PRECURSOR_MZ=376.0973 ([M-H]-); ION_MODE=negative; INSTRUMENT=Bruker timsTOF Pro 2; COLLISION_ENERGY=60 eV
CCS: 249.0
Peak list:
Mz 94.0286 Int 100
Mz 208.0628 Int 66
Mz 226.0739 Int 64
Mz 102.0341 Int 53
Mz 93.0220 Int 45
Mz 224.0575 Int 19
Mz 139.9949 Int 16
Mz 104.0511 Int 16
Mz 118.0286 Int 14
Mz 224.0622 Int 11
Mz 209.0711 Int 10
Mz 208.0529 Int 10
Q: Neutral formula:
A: C17H19N3O5S
Q: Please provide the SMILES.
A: O=C(NCc1ccc(S(=O)(=O)N2CCOCC2)cc1)c1ncccc1O
